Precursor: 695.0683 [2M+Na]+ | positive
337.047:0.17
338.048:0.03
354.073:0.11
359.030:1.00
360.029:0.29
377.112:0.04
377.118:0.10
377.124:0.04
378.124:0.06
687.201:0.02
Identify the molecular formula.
C12H11F3N2O4S
Unsaturation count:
7
Which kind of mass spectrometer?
Bruker timsTOF Pro 2
Which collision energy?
20 eV
CCS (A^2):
235.8
